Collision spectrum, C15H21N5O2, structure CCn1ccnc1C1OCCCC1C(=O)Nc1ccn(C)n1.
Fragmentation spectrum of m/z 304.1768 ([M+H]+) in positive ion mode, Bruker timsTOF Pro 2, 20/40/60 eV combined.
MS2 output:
mz,intensity,formula
111.0447,6,C6H7O2+
121.0767,6,C7H9N2+
123.0560,5,C6H7N2O+
135.0922,7,C8H11N2+
179.0823,6,C9H11N2O2+
181.1344,21,C10H17N2O+
207.1141,100,C11H15N2O2+
304.1772,36,C15H22N5O2+
CCS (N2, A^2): 167.0
